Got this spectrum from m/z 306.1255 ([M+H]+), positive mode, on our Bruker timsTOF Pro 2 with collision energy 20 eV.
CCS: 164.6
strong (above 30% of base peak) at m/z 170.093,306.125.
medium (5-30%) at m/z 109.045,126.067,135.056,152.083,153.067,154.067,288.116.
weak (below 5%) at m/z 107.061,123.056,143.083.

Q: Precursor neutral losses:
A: H2O (water) to 288.116
Q: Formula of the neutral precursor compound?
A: C15H16FN3O3
Q: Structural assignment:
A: O=C(Cc1ccccc1F)NC1COCC1Oc1cn[nH]c1
